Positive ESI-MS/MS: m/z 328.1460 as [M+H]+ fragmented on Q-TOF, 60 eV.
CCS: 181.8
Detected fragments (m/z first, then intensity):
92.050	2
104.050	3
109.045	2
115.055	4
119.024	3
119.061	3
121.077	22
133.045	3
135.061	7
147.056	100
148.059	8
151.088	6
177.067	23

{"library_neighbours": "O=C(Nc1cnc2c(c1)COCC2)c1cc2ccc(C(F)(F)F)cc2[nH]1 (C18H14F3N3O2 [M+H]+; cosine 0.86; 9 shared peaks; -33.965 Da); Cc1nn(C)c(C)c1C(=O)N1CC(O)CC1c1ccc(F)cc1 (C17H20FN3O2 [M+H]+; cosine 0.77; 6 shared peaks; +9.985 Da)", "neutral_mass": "327.1383", "candidate_formulas": "C18H18FN3O2 (+1.3 ppm), C13H18F5N3O (+5.3 ppm), C12H20F3N3O4 (-5.7 ppm); 40 CHNOPSFCl formulas within 10 ppm", "formula": "C18H18FN3O2", "precursor_ion": "C18H19FN3O2+", "fragments": "177.067 C9H9N2O2+, 147.056 C8H7N2O+, 135.061 C9H8F+", "diagnostic_ions": "109.045 = fluorobenzyl", "groups": "urea; benzene ring; pyridine; aryl fluoride", "smiles": "O=C(Nc1cnc2c(c1)COCC2)NC1CCc2cc(F)ccc21"}
